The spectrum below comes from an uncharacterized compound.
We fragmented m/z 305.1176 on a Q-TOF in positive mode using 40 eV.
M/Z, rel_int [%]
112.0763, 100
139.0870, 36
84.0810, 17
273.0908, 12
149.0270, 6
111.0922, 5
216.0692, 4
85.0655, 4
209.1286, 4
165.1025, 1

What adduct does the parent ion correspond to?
[M+H]+
Provide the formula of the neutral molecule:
C12H20N2O5S
Substructures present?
amide; lactam; sulfone; methoxy
Suggested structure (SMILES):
COC1CS(=O)(=O)CC1NC(=O)C1(C)CCN(C)C1=O
